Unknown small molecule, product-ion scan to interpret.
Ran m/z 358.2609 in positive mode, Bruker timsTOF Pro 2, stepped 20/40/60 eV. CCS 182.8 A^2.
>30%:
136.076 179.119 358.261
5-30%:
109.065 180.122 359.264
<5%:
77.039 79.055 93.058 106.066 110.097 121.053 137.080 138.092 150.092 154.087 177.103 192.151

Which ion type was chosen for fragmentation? [M+H]+
Neutral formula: C20H31N5O
Any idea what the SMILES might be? COc1cc(C)nc(CN(C)CC2CCCN(C)C2c2ccnn2C)c1
